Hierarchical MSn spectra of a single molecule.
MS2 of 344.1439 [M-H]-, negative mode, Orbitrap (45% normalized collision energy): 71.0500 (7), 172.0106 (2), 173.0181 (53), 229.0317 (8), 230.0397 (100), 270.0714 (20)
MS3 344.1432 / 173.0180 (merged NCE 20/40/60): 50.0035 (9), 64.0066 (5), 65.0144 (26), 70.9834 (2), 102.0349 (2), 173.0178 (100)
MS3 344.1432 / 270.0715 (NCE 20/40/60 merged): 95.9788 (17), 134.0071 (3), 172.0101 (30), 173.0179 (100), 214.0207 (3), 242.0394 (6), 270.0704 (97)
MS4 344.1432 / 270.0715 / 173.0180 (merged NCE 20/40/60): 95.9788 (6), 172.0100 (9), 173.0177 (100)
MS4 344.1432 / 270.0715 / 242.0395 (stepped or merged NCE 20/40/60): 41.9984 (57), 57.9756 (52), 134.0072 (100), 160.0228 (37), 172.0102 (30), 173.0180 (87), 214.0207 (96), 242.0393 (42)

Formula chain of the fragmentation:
C18H22N3O2S-, minus C9H17NO2 gives C9H5N2S-
C18H22N3O2S-, minus C4H10O gives C14H12N3OS-, minus C5H7NO gives C9H5N2S-
C18H22N3O2S-, minus C4H10O gives C14H12N3OS-, minus C2H4 gives C12H8N3OS-
Q: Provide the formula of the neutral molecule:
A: C18H23N3O2S
Q: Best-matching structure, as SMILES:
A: c12ccccc1nc(C1=C(N)N(CCCOCCCC)CC1=O)s2
Q: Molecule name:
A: (Chimeric precursor selection)
